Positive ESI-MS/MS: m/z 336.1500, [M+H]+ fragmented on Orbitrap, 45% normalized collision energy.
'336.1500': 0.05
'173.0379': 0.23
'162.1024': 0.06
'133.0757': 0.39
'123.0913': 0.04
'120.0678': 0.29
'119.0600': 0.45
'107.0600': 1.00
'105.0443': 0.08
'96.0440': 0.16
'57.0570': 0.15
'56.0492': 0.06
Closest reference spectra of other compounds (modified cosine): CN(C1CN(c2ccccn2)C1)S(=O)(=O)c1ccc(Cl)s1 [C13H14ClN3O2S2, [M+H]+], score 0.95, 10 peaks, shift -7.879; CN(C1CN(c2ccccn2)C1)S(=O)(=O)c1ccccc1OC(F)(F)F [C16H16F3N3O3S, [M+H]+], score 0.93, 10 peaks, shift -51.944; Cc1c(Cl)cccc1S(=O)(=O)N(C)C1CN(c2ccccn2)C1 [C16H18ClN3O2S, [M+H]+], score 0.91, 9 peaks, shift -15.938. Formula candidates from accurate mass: C23H17N3 (+1.4 ppm), C14H26ClN3O2S (-2.1 ppm), C15H21N5O2S (+3.4 ppm), C9H23F2N5O4S (-3.5 ppm); 22 CHNOPSFCl formulas within 5 ppm. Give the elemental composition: C15H21N5O2S. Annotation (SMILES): Cc1nn(C)c(C)c1S(=O)(=O)N(C)C1CN(c2ccccn2)C1.
